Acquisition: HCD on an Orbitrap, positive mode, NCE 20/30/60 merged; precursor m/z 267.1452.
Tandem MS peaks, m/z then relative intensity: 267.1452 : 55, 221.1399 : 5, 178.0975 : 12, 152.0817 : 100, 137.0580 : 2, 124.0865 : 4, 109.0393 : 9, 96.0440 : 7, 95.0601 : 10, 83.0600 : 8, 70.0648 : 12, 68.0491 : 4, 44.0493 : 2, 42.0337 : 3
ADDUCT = [M+H]+
PRECURSOR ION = C12H19N4O3+
FORMULA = C12H18N4O3
RDBE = 6
SMILES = COc1ccnc(N2CCN(C(C)C(=O)O)CC2)n1
